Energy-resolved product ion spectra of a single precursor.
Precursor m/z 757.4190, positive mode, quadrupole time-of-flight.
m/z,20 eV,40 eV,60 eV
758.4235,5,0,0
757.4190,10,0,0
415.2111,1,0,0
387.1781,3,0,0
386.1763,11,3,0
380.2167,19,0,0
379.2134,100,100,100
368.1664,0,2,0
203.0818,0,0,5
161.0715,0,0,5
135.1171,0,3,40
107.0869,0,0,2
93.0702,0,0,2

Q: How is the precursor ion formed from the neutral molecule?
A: [2M+H]+
Q: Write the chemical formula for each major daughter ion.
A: 379.2134 C22H27N4O2+, 135.1171 C10H15+
Q: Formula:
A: C22H26N4O2
Q: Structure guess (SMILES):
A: Cc1[nH]c(=O)c(C#N)c(C)c1CCc1nc(C23CC4CC(CC(C4)C2)C3)no1
